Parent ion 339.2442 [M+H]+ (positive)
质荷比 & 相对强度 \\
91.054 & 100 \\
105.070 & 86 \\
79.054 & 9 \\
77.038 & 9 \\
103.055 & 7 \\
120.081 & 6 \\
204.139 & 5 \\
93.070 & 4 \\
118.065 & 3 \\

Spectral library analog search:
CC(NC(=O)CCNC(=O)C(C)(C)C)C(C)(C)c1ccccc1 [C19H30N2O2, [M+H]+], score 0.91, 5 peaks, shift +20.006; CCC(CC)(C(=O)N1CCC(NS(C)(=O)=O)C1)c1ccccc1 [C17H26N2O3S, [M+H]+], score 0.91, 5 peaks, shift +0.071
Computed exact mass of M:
338.2358
Which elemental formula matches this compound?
C22H30N2O
Notable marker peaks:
91.054 = benzyl/tropylium; 77.038 = phenyl
Structure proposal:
CCC(NCc1ccccc1CN1CCC(O)CC1)c1ccccc1
Known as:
1-[(2-{[(1-phenylpropyl)amino]methyl}phenyl)methyl]piperidin-4-ol
MS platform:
Bruker timsTOF Pro 2
Energy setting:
60 eV
Collision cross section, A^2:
179.9
